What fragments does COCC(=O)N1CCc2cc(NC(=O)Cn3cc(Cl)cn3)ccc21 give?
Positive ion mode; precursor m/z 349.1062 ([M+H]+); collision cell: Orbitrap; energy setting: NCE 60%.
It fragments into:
medium | 45.033, 87.995, 133.076, 145.076, 146.084, 147.092, 159.092
tall | 115.006
